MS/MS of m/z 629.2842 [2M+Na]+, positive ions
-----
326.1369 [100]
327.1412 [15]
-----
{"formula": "C17H21NO4", "precursor_ion": "C34H42N2NaO8+", "fragments": "326.1369 C17H21NNaO4+", "instrument": "Bruker timsTOF Pro 2", "collision_energy": "40 eV", "ccs": "250.8"}
